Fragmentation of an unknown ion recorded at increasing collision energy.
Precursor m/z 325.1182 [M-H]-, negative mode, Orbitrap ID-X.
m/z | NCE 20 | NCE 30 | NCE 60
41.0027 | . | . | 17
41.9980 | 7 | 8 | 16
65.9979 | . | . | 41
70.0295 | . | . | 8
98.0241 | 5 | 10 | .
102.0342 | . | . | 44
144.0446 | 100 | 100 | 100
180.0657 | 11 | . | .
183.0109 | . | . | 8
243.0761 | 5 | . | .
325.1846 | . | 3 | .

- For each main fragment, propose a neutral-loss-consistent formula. 180.0657 C9H10NO3-; 144.0446 C9H6NO-; 65.9979 C3NO-; 41.9980 CNO-; 41.0027 C2HO-
- Give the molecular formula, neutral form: C18H18N2O4
- Which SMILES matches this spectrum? CC(O)(CNC(=O)c1cc(-c2ccccc2)on1)Cc1ccco1
